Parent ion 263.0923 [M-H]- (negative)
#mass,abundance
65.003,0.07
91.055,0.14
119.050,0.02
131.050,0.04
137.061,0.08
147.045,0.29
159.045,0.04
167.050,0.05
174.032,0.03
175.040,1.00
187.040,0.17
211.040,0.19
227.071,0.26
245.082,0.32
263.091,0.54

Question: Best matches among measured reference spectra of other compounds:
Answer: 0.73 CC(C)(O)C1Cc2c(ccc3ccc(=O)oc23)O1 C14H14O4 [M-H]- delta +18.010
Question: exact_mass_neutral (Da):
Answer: 264.0998
Question: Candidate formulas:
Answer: C14H16O5 (-0.7 ppm), C10H12F4N4 (-0.9 ppm), C9H17ClN4O3 (+2.5 ppm), C9H16F4O4 (+4.2 ppm); 10 CHNOPSFCl formulas within 5 ppm
Question: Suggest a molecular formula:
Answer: C14H16O5
Question: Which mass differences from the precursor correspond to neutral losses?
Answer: H2O (water) to 245.082; H4O2 (two waters) to 227.071
Question: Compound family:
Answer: Phenylpropanoids and polyketides / Coumarins and derivatives
Question: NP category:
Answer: Shikimates and Phenylpropanoids; Coumarins; Simple coumarins
Question: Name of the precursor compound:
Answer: (+)-Peusedanol
Question: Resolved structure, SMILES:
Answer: CC(C)(O)C(O)Cc1cc2ccc(=O)oc2cc1O
Question: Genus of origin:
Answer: Peucedanum
Question: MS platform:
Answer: Orbitrap ID-X, MSn scans merged into one pseudo-MS2
Question: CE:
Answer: merged NCE 20/40/45/60
